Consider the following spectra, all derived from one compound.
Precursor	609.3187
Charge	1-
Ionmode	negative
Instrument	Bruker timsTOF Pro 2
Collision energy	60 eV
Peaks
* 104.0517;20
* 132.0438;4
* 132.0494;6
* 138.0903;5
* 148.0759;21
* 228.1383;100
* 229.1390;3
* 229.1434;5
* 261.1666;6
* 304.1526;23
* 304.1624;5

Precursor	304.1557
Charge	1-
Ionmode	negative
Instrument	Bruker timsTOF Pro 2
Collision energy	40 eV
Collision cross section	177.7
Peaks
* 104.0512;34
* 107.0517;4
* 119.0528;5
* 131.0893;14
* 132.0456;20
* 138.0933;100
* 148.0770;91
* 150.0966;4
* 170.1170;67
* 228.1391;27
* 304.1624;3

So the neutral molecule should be 305.1630 from 609.3187 as [2M-H]-, 305.1630 from 304.1557 as [M-H]-.
- Which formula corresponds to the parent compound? C17H23NO4
- Major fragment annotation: from the [2M-H]- precursor, 304.1526 C17H22NO4-; 228.1383 C15H18NO-; 148.0759 C9H10NO-; 132.0438 C8H6NO-; 104.0517 C7H6N-
- SMILES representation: COC1CCCC(CC(=O)NCc2cccc(C(=O)O)c2)C1
